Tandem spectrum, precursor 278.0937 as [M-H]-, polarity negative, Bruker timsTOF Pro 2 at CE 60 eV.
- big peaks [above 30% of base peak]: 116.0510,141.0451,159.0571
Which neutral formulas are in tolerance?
C16H13N3O2 (+0.7 ppm), C9H13N9S (-1.7 ppm), C8H17N5O4S (+3.1 ppm), C11H14ClN7 (+3.8 ppm), C14H12F3N3 (+9.5 ppm); 26 CHNOPSFCl formulas within 10 ppm
Best-fit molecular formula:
C16H13N3O2
Functional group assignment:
amide; benzene ring
Please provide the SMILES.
Cc1ccccc1C(=O)Nc1nonc1-c1ccccc1
